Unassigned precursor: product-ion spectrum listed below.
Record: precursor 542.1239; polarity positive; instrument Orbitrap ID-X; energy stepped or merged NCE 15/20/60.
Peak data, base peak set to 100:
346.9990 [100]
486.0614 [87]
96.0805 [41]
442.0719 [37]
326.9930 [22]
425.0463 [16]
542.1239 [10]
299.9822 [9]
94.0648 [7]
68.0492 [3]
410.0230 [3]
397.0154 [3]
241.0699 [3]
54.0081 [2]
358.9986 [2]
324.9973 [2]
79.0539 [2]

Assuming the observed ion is [M+H]+, M is 542.1239 - 1.0073 = 541.1166 Da.
Allowing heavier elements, C27H26BrF2N3O2 fits at -1.9 ppm (RDBE 15).
Interpretation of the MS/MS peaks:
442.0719 C22H19BrF2N3+, loss of C5H8O2 (Boc group as isobutene + CO2)
425.0463 C22H16BrF2N2+, loss of C5H11NO2
346.9990 C16H10BrF2N2+, loss of C11H17NO2
326.9930 C16H9BrFN2+, loss of C11H18FNO2
96.0805 C6H10N+, loss of C21H17BrF2N2O2
Which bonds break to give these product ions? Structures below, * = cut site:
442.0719 *N1CC2(CC2)CC1c1ncc(-c2ccc3c(c2)C(F)(F)c2cc(Br)ccc2-3)[nH]1
425.0463 *CC1(CC(*)c2ncc(-c3ccc4c(c3)C(F)(F)c3cc(Br)ccc3-4)[nH]2)CC1
346.9990 *c1ncc(-c2ccc3c(c2)C(F)(F)c2cc(Br)ccc2-3)[nH]1
96.0805 *C1CC2(CC2)CN1*
Taken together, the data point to CC(C)(C)OC(=O)N1CC2(CC2)CC1c1ncc(-c2ccc3c(c2)C(F)(F)c2cc(Br)ccc2-3)[nH]1 (C27H26BrF2N3O2).
